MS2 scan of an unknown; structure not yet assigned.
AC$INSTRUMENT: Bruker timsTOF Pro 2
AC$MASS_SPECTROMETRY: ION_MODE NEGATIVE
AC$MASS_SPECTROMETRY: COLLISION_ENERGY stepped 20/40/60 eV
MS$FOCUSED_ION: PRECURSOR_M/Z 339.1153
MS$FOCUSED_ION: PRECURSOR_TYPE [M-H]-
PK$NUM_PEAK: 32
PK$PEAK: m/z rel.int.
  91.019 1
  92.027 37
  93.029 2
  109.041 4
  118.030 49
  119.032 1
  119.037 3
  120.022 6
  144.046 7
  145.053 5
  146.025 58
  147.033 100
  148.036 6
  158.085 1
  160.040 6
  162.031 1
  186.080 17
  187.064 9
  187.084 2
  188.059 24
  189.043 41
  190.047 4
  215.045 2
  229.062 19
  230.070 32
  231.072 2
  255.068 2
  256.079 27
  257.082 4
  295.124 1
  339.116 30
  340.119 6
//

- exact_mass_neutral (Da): 340.1223
- Formula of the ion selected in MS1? C19H16FN2O3-
- Top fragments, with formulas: 230.070 C12H10N2O3-; 147.033 C8H5NO2-; 146.025 C8H4NO2-; 118.030 C7H4NO-; 92.027 C6H4O-
- m/z 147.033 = C8H5NO2-
- If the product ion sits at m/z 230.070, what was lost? C7H6F
- Elemental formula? C19H17FN2O3
- Unsaturation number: 12
- Which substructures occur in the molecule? amide, benzene ring, aryl fluoride
- Enter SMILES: Cc1noc(C)c1NC(=O)c1cccc(OCc2ccc(F)cc2)c1
